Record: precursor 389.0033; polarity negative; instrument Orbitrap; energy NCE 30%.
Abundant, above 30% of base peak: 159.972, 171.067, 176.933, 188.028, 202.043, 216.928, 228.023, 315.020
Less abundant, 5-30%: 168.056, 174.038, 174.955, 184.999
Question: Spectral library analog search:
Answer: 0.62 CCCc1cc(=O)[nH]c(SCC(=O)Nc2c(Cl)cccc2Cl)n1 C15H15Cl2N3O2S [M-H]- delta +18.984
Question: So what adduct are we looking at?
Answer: [M-H]-
Question: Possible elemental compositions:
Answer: C19H9ClF2O5 (-0.2 ppm), C17H12Cl2N4OS (-0.8 ppm), C13H11ClN2O10 (+0.9 ppm), C14H10Cl2F2N4O3 (+2.0 ppm), C10H15Cl2F3O8 (+2.5 ppm); 118 CHNOPSFCl formulas within 5 ppm
Question: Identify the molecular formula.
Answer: C17H12Cl2N4OS
Question: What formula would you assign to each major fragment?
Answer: 216.928 C8H3Cl2OS-; 159.972 C6H4Cl2N-
Question: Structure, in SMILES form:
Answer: c1ccc(-c2ccc(SCC(=O)Nc3cc(Cl)ccc3Cl)nn2)cn1
